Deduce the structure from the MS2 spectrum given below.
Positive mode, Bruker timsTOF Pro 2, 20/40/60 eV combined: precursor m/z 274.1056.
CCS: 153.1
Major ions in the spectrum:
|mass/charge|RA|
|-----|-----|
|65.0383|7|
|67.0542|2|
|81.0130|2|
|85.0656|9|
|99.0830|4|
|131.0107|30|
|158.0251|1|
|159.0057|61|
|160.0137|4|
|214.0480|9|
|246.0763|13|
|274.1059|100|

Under [M+H-H2O]+, neutral M equals 274.1056 + 17.0033 = 291.1089 Da.
Elemental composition C13H16F3NO3 (+2.3 ppm, RDBE 5), picked from 30 formulas within 10 ppm.
Formulas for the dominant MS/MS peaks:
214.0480 C10H7F3NO+, loss of C3H8O
160.0137 C7H3F3O+, loss of C6H12NO
159.0057 C7H2F3O+, loss of C6H13NO
131.0107 C6H2F3+, loss of C7H13NO2
85.0656 C5H9O+, loss of C8H6F3NO
65.0383 C5H5+, loss of C8H10F3NO2
Suggested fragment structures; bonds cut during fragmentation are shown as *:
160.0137 *C(=O)c1cc(F)c(F)cc1F
159.0057 *C(=O)c1cc(F)c(F)cc1F
131.0107 *c1cc(F)c(F)cc1F
Annotation: C(OC)C(C)(CCO)NC(=O)c1cc(F)c(F)cc1F, C13H16F3NO3
